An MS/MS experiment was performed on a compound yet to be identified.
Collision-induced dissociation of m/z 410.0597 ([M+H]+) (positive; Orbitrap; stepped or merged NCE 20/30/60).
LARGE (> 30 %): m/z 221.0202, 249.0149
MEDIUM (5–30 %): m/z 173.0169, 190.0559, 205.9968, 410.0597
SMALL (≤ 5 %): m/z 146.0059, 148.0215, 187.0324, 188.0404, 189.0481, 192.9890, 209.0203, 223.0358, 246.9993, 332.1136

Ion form [M+H]+; neutral M computed as 410.0597 - 1.0073 = 409.0524.
Accurate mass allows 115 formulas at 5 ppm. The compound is C18H14F3N3OS2 (-1.5 ppm, 12 rings plus double bonds).
Explained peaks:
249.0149 C11H9N2OS2+, loss of C7H6F3N
223.0358 C10H11N2S2+, loss of C8H4F3NO
221.0202 C10H9N2S2+, loss of C8H6F3NO
209.0203 C9H9N2S2+, loss of C9H6F3NO
205.9968 C9H6N2S2+, loss of C9H9F3NO
173.0169 C9H5N2S+, loss of C9H10F3NOS
148.0215 C8H6NS+, loss of C10H9F3N2OS
Annotated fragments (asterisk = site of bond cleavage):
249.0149 *C(=O)CSc1ncnc2sc3c(c12)CCC3
223.0358 *CSc1ncnc2sc3c(c12)CCC3
221.0202 *CSc1ncnc2sc3c(c12)CCC3
209.0203 *Sc1ncnc2sc3c(c12)CCC3
Verdict: 2-(6,7-dihydro-5H-cyclopenta[4,5]thieno[2,3-d]pyrimidin-4-ylsulfanyl)-N-[3-(trifluoromethyl)phenyl]acetamide, formula C18H14F3N3OS2, SMILES O=C(CSc1ncnc2sc3c(c12)CCC3)Nc1cccc(C(F)(F)F)c1.
